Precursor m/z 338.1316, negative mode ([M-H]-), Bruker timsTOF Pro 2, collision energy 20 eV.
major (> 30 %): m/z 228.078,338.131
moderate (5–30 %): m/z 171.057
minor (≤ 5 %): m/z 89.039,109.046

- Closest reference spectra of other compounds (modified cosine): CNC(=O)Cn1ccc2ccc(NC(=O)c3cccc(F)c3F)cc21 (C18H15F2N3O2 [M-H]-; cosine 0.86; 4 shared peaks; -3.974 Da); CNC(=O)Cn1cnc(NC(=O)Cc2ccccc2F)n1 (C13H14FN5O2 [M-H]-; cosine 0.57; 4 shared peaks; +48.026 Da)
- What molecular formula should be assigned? C19H18FN3O2
- Tentative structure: CNC(=O)Cn1ccc2ccc(NC(=O)c3cc(C)ccc3F)cc21
